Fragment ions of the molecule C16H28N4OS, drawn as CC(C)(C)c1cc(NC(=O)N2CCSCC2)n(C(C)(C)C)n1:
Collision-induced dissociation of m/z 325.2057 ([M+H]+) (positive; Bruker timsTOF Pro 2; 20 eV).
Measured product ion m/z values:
S (30-100%)	269.1437
M (5-30%)	104.0534, 166.0978
W (0-5%)	325.2058
